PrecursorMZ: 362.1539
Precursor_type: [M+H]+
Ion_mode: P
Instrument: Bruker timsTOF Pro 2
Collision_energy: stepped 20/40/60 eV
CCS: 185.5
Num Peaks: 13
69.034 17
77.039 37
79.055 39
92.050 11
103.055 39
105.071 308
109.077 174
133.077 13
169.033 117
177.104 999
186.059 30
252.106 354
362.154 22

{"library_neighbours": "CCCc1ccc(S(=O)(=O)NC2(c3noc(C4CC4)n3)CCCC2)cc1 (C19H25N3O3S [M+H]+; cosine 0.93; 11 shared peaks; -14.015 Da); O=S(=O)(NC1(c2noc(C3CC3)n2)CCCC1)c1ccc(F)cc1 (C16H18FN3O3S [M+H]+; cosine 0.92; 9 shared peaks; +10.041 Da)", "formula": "C18H23N3O3S", "diagnostic_ions": "77.039 = phenyl", "rdbe": "9", "smiles": "o1nc(C2(NS(=O)(=O)c3ccc(C)c(C)c3)CCCC2)nc1C1CC1"}
